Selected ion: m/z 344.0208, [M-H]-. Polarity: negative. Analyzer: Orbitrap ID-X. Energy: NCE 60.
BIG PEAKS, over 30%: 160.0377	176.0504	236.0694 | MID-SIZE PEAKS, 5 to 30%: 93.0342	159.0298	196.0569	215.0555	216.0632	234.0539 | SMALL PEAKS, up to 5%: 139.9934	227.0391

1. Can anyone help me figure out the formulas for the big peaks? 160.0377 C7H5F3N-; 139.9934 C6H4O2S-; 93.0342 C6H5O-
2. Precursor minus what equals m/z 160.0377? C7H4O4S
3. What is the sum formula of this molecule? C14H10F3NO4S
4. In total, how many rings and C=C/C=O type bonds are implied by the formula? 9
5. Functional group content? carboxylic acid; aniline nitrogen; sulfonamide; benzene ring; trifluoromethyl
6. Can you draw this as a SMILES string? O=C(O)c1ccc(S(=O)(=O)Nc2cccc(C(F)(F)F)c2)cc1
